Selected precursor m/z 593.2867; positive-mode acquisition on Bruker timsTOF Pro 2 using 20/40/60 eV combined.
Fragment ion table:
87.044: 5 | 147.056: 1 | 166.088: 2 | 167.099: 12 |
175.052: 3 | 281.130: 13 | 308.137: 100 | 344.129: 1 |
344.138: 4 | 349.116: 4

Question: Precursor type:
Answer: [2M+Na]+
Question: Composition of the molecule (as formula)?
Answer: C16H19N3O2
Question: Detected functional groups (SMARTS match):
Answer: amide, methoxy, benzene ring, pyrrolidine, pyrazole
Question: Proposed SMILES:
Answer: COc1ccc(CC2CCN(C(=O)c3cc[nH]n3)C2)cc1
Question: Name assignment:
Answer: 3-{3-[(4-methoxyphenyl)methyl]pyrrolidine-1-carbonyl}-1H-pyrazole
